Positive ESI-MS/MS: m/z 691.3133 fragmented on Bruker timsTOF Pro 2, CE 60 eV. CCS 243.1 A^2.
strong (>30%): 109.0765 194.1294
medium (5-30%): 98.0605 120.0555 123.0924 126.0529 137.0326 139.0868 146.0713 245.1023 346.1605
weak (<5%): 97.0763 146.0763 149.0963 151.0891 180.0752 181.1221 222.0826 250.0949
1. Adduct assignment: [2M+H]+
2. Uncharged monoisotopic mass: 345.1525
3. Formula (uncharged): C13H18F3N7O
4. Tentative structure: Cc1n[nH]c(C)c1C1COCCN1Cc1nnnn1CC(F)(F)F
5. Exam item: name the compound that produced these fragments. 3-(3,5-dimethyl-1H-pyrazol-4-yl)-4-{[1-(2,2,2-trifluoroethyl)-1H-1,2,3,4-tetrazol-5-yl]methyl}morpholine
